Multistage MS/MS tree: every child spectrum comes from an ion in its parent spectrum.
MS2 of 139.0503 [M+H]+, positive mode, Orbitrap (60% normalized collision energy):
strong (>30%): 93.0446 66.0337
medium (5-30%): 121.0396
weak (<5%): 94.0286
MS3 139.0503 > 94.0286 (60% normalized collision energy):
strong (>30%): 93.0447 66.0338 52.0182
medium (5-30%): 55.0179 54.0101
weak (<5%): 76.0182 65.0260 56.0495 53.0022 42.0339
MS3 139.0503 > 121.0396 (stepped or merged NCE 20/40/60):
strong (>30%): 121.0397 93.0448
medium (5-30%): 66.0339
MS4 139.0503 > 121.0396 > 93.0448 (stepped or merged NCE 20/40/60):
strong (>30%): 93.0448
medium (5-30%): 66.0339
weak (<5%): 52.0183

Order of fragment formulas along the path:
C6H7N2O2+ -(CH3NO)-> C5H4NO+
C6H7N2O2+ -(H2O)-> C6H5N2O+ -(CO)-> C5H5N2+
Question: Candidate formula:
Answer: C6H6N2O2
Question: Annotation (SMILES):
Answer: O=C(O)C=Cc1cnc[nH]1
Question: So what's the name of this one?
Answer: urocanic acid
Question: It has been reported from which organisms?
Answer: Homo sapiens
